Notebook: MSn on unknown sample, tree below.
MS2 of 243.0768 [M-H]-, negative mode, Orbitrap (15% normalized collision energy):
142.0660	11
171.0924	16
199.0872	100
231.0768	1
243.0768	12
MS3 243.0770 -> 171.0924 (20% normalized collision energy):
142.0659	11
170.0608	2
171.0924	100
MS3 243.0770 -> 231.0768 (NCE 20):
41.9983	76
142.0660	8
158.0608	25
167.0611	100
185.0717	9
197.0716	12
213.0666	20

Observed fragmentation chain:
C13H11N2O3- -(C2O3)-> C11H11N2-
C13H11N2O3- -(C)-> C12H11N2O3-
Question: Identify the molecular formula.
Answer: C13H12N2O3
Question: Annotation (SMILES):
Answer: Cc1cc(C(=O)NCC(=O)O)nc2ccccc12
